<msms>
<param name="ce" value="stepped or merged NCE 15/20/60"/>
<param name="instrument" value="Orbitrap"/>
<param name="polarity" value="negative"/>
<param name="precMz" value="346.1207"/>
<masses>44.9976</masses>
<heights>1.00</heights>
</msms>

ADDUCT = [M+HCOO]-
CANDIDATE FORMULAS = C16H16FN3O2 (-0.5 ppm), C17H20NO2P (-2.2 ppm), C11H16F5N3O (+3.8 ppm); 18 CHNOPSFCl formulas within 5 ppm
FORMULA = C16H16FN3O2
SMILES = CCn1cc(C#N)c(=O)c2cc(F)c(N3CCOCC3)cc21
